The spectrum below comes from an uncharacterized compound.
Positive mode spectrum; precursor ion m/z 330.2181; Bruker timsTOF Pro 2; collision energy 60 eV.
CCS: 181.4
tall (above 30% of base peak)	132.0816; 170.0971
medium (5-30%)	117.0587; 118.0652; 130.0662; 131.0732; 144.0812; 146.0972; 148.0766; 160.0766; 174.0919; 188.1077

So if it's [M+H]+, the molecule itself is 330.2181 - 1.0073 = 329.2108 Da.
How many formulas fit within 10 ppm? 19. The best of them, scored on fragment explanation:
C12H27N9S -0.6 ppm, 52%
C19H27N3O2 +1.5 ppm, 100%
C12H24FN9O +6.2 ppm, 52%
C14H25F2N7 -9.5 ppm, 95%
C15H23N9 +9.7 ppm, 100%
No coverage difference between C19H27N3O2 and C15H23N9 was observed; formula = C19H27N3O2 (+1.5 ppm, RDBE 8).
Product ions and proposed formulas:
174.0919 C11H12NO+, loss of C8H16N2O
170.0971 C12H12N+, loss of C7H16N2O2
160.0766 C10H10NO+, loss of C9H18N2O
132.0816 C9H10N+, loss of C10H18N2O2
117.0587 C8H7N+, loss of C11H21N2O2
Cleaved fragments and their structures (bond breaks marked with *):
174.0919 *CCN1C(=O)CCc2ccccc21
160.0766 *CN1C(=O)CCc2ccccc21
Record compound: 1-[4-(3,5-dimethylpiperazin-1-yl)-4-oxobutyl]-1,2,3,4-tetrahydroquinolin-2-one [C19H27N3O2] CC1CN(C(=O)CCCN2C(=O)CCc3ccccc32)CC(C)N1
